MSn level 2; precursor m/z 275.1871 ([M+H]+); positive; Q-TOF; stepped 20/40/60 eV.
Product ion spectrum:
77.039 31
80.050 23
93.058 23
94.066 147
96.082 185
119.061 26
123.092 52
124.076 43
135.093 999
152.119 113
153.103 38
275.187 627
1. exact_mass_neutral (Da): 274.1794
2. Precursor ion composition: C15H23N4O+
3. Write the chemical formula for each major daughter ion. 152.119 C8H14N3+, 135.093 C8H11N2+, 123.092 C7H11N2+, 96.082 C6H10N+, 94.066 C6H8N+
4. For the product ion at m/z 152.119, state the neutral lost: C7H9NO
5. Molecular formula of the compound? C15H22N4O
6. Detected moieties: amide; secondary amine; pyrrolidine; pyrazole
7. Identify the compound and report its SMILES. Cn1nc(C2CC2)cc1CNC(=O)C12CCC1CNC2
